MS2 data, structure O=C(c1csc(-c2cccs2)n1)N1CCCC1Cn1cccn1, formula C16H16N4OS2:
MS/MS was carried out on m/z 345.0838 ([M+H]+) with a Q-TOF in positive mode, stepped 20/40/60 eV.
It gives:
122.0067 16
165.9789 7
193.9737 52
211.9841 3
277.0472 100
345.0847 17
